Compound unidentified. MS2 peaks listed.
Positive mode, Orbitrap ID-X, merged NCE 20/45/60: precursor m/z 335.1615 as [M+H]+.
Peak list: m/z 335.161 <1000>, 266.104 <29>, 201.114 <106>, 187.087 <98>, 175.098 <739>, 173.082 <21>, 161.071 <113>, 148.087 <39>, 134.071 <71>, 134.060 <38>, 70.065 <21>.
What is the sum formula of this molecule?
C18H18N6O
What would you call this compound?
2-(4-{3-methyl-3H-imidazo[4,5-b]pyridin-2-yl}piperazin-1-yl)-1,3-benzoxazole
Resolved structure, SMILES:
Cn1c(N2CCN(c3nc4ccccc4o3)CC2)nc2cccnc21
